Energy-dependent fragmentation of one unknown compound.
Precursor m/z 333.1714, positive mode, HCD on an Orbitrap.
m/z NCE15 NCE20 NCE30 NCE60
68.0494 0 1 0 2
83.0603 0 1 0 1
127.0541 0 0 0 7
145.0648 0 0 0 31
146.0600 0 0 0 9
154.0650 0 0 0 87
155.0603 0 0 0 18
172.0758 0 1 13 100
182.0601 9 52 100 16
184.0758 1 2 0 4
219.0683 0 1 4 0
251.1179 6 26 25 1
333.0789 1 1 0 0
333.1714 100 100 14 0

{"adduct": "[M+H]+", "fragments": "251.1179 C16H15N2O+; 182.0601 C12H8NO+; 155.0603 C10H7N2+; 154.0650 C11H8N+", "formula": "C20H20N4O", "smiles": "Cc1cnn(C2CCN(C(=O)c3cncc(-c4ccccc4)c3)C2)c1"}
